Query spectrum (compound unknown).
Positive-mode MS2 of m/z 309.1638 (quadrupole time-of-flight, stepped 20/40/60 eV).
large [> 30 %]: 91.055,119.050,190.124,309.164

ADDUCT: [M+H]+
NEUTRAL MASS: 308.1558
PRECURSOR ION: C16H25N2O2S+
FRAGMENTS: 190.124 C12H16NO+, 119.050 C8H7O+, 91.055 C7H7+
FORMULA: C16H24N2O2S
RDBE: 6
GROUPS: amide, tertiary amine, benzene ring
SMILES: Cc1ccc(C(=O)NCC(C)(C)N2CCS(=O)CC2)cc1
